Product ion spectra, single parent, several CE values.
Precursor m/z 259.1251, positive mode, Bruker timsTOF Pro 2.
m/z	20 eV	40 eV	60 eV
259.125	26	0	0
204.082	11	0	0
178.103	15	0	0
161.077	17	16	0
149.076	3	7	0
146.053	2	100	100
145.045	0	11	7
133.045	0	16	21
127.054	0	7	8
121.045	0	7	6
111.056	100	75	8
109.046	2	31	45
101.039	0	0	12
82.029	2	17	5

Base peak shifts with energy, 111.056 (C5H7N2O+) first, then 146.053 (C10H7F+) at the top of the ramp.
Adduct:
[M+H]+
Write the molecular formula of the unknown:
C15H15FN2O
Best-matching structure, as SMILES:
C#CCNC(=O)N1CC=C(c2ccc(F)cc2)CC1
